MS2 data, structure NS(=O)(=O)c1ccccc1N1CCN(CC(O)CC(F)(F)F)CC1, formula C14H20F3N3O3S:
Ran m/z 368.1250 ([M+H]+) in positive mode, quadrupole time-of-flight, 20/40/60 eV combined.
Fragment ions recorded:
mz,intensity,formula
368.126,999,C14H21F3N3O3S+
136.022,132,C7H6NS+
333.088,103,C14H16F3N2O2S+
162.037,101,
150.037,97,C8H8NS+
160.100,95,C10H12N2+
203.064,94,
145.077,90,
170.079,80,C6H11F3NO+
132.081,77,C9H10N+
178.033,71,C9H8NOS+
224.062,66,
